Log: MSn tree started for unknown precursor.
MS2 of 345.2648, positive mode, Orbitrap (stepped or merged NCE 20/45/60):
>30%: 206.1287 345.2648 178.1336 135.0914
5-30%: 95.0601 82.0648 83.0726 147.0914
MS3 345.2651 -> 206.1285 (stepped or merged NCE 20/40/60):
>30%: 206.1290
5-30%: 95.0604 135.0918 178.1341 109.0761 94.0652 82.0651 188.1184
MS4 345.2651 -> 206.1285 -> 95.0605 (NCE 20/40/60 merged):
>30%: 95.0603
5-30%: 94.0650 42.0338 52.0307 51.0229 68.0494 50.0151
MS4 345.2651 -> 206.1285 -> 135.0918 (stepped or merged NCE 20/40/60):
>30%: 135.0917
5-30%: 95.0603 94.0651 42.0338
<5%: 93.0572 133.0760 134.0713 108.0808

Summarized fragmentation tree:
C20H33N4O+ -(C9H17N)-> C11H16N3O+ -(C6H9NO)-> C5H7N2+
C20H33N4O+ -(C9H17N)-> C11H16N3O+ -(C3H5NO)-> C8H11N2+
{"adduct": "[M+H]+", "formula": "C20H32N4O", "smiles": "CN1CCC(C(=O)NCC2CCC3(CC2)CC3)C(c2ccnn2C)C1"}
